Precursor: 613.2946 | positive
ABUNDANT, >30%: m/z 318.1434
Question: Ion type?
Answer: [2M+Na]+
Question: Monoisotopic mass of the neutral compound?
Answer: 295.1532
Question: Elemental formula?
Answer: C14H21N3O4
Question: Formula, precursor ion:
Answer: C28H42N6NaO8+
Question: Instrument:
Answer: Bruker timsTOF Pro 2
Question: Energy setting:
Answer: 40 eV
Question: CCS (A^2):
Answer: 236.5
